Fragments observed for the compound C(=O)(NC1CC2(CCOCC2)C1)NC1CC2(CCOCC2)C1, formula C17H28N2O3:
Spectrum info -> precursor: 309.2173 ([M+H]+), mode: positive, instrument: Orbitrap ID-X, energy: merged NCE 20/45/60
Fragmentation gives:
1) 79.054 | 19
2) 81.069 | 45
3) 107.085 | 15
4) 309.217 | 100
